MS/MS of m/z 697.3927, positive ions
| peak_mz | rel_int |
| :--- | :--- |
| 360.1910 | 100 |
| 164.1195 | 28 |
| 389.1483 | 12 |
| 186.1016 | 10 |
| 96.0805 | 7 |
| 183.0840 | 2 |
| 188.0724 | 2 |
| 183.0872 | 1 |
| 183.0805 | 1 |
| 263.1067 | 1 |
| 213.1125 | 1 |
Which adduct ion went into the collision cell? [2M+Na]+. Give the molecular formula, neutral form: C18H23N7. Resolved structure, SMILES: c1cnn(CC2CCCN2Cc2nnnn2-c2c(C)cccc2C)c1. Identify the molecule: 1-(2,6-dimethylphenyl)-5-({2-[(1H-pyrazol-1-yl)methyl]pyrrolidin-1-yl}methyl)-1H-1,2,3,4-tetrazole. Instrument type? Bruker timsTOF Pro 2. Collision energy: 40 eV. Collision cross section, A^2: 257.5.
